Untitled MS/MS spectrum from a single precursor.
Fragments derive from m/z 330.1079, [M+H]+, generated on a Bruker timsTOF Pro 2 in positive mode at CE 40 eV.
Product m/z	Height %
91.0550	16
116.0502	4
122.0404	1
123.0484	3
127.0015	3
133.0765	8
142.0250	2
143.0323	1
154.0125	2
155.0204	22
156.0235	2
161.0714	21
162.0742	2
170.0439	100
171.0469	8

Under [M+H]+, neutral M equals 330.1079 - 1.0073 = 329.1006 Da.
61 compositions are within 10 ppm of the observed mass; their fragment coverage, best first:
C10H16N7O4P +1.5 ppm, 92%
C14H17F2N3O2S -1.0 ppm, 91%
C17H16FN3OS +2.5 ppm, 90%
C12H11N9O3 +6.5 ppm, 84%
Fragments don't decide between C17H16FN3OS and C10H16N7O4P here. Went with C17H16FN3OS (+2.5 ppm, RDBE 11).
With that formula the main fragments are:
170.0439 C8H9FNS+, loss of C9H8N2O
161.0714 C9H9N2O+, loss of C8H8FNS
155.0204 C7H6FNS+, loss of C10H11N2O
133.0765 C8H9N2+, loss of C9H8FNOS
123.0484 C7H6FN+, loss of C10H11N2OS
Putative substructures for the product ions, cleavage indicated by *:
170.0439 *CNc1ccc(SC)c(F)c1
161.0714 *c1nnc(Cc2ccccc2)o1
155.0204 *Nc1ccc(SC)c(F)c1
123.0484 *CNc1ccc(*)c(F)c1
The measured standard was N-[(5-benzyl-1,3,4-oxadiazol-2-yl)methyl]-3-fluoro-4-(methylsulfanyl)aniline (C17H16FN3OS), SMILES CSc1ccc(NCc2nnc(Cc3ccccc3)o2)cc1F.
